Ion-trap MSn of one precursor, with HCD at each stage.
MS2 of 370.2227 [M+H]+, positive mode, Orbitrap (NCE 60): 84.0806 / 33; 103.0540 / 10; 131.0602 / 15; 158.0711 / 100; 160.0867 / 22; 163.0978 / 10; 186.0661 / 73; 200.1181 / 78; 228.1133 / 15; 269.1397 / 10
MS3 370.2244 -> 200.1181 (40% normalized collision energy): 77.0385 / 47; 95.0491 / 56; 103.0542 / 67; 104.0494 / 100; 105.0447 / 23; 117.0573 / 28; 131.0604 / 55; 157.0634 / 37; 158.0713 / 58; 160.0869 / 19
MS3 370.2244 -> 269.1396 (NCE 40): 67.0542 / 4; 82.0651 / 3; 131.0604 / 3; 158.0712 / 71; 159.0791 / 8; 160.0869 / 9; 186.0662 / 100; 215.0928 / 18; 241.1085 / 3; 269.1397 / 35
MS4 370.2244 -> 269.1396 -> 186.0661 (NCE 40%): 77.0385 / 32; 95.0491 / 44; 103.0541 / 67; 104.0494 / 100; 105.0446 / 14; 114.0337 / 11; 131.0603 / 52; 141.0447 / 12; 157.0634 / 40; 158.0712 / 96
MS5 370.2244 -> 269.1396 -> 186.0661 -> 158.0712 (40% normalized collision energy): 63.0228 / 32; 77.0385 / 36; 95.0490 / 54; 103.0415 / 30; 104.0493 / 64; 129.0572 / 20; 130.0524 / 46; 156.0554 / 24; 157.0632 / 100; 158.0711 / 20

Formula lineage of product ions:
C20H28N5O2+ -(C8H14N2O2)-> C12H14N3+
C20H28N5O2+ -(C5H11NO)-> C15H17N4O+ -(C5H9N)-> C10H8N3O+ -(CO)-> C9H8N3+
- what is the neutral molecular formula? C20H27N5O2
- Molecular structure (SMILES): CC(=O)NC1CCCN(C(=O)c2cc(C3CC3)nc3c2cnn3C(C)C)C1
